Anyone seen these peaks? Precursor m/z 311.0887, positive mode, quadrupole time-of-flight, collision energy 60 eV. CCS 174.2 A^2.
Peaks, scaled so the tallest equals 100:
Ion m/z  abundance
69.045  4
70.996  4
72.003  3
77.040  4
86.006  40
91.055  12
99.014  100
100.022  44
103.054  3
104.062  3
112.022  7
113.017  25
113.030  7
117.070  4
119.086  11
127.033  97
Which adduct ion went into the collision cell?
[M+H]+
Possible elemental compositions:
C14H18N2O2S2 (+1.5 ppm), C9H18F4N2OS2 (+5.7 ppm), C10H15F5O5 (-8.2 ppm); 65 CHNOPSFCl formulas within 10 ppm
State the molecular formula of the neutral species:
C14H18N2O2S2
Proposed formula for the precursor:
C14H19N2O2S2+
What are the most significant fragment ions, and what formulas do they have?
127.033 C5H7N2S+, 100.022 C4H6NS+, 99.014 C4H5NS+
Contained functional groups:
sulfonamide, benzene ring, thiazole
Inferred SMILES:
Cc1cc(C)c(S(=O)(=O)NCc2cnc(C)s2)c(C)c1
Substance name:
2,4,6-trimethyl-N-[(2-methyl-1,3-thiazol-5-yl)methyl]benzene-1-sulfonamide
